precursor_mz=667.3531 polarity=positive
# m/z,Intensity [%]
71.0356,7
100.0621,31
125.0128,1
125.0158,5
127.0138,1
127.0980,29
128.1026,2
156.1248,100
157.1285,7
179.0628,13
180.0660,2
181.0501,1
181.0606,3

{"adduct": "[2M+H]+", "formula": "C17H24ClN5", "smiles": "CCCCn1nnnc1CNC1(c2ccc(Cl)cc2)CCCC1", "instrument": "Bruker timsTOF Pro 2", "collision_energy": "60 eV", "ccs": "254.9"}
